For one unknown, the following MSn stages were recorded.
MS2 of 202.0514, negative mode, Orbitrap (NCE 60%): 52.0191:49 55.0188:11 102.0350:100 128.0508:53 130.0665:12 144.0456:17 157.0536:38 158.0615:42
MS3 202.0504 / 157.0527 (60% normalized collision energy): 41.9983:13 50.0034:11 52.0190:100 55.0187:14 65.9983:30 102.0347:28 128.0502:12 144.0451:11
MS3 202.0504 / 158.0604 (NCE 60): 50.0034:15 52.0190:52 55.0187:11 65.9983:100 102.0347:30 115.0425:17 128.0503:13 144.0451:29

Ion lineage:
C11H8NO3-, minus CHO2 gives C10H7NO-
C11H8NO3-, minus CO2 gives C10H8NO-
What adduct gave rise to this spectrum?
[M-H]-
What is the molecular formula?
C11H9NO3
Class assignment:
Quinolines and derivatives
Structure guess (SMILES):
O=C(O)Cn1ccc(=O)c2ccccc21
